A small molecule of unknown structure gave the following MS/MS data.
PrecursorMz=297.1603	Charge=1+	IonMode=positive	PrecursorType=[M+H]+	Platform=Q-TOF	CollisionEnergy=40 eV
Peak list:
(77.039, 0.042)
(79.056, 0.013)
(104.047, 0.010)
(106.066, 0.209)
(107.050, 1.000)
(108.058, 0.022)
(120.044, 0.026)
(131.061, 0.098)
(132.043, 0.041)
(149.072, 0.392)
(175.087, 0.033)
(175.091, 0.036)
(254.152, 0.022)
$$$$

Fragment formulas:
149.072 C8H9N2O+; 107.050 C7H7O+; 106.066 C7H8N+
Any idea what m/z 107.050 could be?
C7H7O+
Diagnostic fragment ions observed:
107.050 = hydroxybenzyl, 77.039 = phenyl
Candidate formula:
C18H20N2O2
Double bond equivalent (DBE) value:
10
What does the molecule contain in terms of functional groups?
lactam; phenol; aniline nitrogen; benzene ring
Elucidated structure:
CC(CCc1ccc(O)cc1)Nc1ccc2c(c1)C(=O)NC2
Compound:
6-{[4-(4-hydroxyphenyl)butan-2-yl]amino}-2,3-dihydro-1H-isoindol-1-one
